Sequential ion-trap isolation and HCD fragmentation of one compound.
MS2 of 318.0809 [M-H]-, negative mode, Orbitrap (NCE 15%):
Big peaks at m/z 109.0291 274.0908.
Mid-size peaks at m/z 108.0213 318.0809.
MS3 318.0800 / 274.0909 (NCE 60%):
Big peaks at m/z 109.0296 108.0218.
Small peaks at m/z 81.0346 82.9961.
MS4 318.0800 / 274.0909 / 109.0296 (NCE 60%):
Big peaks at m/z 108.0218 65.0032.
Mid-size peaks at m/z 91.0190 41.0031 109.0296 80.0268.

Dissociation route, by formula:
C16H16NO4S-, minus CO2 gives C15H16NO2S-, minus C9H11NS gives C6H5O2-
1. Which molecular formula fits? C16H17NO4S
2. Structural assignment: CN(CC1COc2ccccc2O1)C(C(=O)O)c1ccsc1
